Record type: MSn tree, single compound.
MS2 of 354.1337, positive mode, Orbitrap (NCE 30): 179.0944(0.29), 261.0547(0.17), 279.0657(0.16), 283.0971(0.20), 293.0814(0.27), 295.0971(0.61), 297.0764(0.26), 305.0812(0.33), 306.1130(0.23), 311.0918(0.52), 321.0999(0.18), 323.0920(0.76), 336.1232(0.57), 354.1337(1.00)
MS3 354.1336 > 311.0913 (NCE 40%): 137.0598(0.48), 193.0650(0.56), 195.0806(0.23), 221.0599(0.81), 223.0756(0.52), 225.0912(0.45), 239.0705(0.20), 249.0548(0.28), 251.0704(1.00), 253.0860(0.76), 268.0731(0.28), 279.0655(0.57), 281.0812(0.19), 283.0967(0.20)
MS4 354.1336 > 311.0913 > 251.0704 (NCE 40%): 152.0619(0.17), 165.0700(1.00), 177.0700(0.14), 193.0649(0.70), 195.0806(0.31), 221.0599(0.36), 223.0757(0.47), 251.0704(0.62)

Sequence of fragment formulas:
C20H20NO5+ -(C2H5N)-> C18H15O5+ -(C2H4O2)-> C16H11O3+
By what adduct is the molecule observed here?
[M+H]+
Based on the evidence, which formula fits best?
C20H19NO5
What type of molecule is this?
Indanes / Indanones
Enter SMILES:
COc1cc2c(cc1O)C1(Cc3ccc4c(c3C1=O)OCO4)N(C)CC2
What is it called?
Parfumine
